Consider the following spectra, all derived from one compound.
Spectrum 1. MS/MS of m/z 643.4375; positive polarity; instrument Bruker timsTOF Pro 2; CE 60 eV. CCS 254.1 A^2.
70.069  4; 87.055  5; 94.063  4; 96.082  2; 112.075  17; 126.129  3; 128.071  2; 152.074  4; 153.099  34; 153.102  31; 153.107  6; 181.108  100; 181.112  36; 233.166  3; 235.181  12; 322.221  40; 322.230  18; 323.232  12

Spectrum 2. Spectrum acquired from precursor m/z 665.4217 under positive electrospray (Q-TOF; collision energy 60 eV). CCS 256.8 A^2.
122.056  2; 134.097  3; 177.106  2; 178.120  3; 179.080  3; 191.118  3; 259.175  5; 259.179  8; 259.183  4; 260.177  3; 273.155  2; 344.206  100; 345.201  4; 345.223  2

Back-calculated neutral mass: 321.2151 from 643.4375 as [2M+H]+; 321.2162 from 665.4217 as [2M+Na]+.
{"formula": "C16H27N5O2", "fragments": "from the [2M+Na]+ precursor, 344.206 C16H27N5NaO2+; 259.179 C14H24N2NaO+; 134.097 C9H12N+", "smiles": "CC1CCC(NC(=O)CN2CCC(O)(Cn3ccnn3)C2)CC1", "name": "2-{3-hydroxy-3-[(1H-1,2,3-triazol-1-yl)methyl]pyrrolidin-1-yl}-N-(4-methylcyclohexyl)acetamide"}
